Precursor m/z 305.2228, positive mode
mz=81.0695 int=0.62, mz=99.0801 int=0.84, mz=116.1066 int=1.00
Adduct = [M+H]+
Formula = C18H28N2O2
Fragments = 116.1066 C6H14NO+; 99.0801 C6H11O+; 81.0695 C6H9+
Rdbe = 6
Groups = urea; benzene ring
Name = 3-[2-methyl-2-(2-methylphenyl)propyl]-1-(oxepan-4-yl)urea
Smiles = Cc1ccccc1C(C)(C)CNC(=O)NC1CCCOCC1
Instrument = Orbitrap ID-X
Collision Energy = NCE 30
